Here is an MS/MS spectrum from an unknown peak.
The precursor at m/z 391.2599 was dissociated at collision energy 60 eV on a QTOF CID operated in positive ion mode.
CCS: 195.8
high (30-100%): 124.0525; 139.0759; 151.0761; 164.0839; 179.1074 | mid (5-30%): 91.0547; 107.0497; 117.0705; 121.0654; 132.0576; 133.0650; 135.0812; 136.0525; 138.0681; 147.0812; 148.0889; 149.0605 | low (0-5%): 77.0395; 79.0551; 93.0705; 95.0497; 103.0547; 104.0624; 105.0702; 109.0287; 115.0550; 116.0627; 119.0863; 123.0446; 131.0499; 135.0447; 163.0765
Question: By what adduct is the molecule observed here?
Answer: [M+H]+
Question: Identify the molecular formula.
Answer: C22H34N2O4
Question: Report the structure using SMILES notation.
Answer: COc1ccc(C(C)(C)C(=O)N2CCN(CC3CCOCC3)CC2)cc1OC
